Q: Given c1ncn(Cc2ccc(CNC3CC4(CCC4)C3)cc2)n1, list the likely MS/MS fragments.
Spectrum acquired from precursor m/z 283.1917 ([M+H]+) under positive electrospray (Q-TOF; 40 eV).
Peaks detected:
67.055  0.242 C5H7+, 91.055  0.464 C7H7+, 93.070  0.228 C7H9+, 95.086  0.126 C7H11+, 118.066  1.000 C8H8N+, 120.081  0.277 C8H10N+, 145.077  0.422, 172.088  0.303 C10H10N3+
